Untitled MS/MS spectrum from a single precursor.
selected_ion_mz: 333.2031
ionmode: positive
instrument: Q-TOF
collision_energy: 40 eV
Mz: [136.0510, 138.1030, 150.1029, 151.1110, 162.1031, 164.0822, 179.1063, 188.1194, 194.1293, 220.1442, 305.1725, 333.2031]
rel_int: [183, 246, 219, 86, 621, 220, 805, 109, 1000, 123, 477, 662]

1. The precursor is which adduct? [M+H]+
2. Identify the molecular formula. C16H24N6O2
3. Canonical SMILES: c1(=O)[nH]nc(C2CC(OC)CN2c2cc(CC)nc(C)n2)n1CC
